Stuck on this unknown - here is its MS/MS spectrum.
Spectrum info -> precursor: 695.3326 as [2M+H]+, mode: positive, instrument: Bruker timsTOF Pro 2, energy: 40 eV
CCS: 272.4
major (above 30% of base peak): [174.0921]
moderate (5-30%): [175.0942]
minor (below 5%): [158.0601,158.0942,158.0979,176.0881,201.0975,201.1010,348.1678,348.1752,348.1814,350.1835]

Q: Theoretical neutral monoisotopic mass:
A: 347.1634
Q: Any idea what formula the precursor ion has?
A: C42H43N6O4+
Q: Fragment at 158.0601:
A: C10H8NO+
Q: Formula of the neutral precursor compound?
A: C21H21N3O2
Q: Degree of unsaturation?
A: 13
Q: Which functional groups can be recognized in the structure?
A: amide; lactam; benzene ring; indole
Q: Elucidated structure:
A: CC(NC(=O)c1cc2ccccc2n1C)c1ccc2c(c1)CCC(=O)N2
